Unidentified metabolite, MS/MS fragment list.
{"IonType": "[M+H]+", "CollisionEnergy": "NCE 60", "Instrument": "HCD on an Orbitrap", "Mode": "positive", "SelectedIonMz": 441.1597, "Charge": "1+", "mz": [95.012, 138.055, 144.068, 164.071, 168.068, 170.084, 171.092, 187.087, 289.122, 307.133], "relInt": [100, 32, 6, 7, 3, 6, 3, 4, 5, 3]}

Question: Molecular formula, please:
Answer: C22H24N4O4S
Question: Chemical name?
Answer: 2-[4-(FURAN-2-CARBONYL)PIPERAZIN-1-YL]-6-(PYRROLIDINE-1-SULFONYL)QUINOLINE
Question: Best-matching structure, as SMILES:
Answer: O=C(c1ccco1)N1CCN(c2ccc3cc(S(=O)(=O)N4CCCC4)ccc3n2)CC1
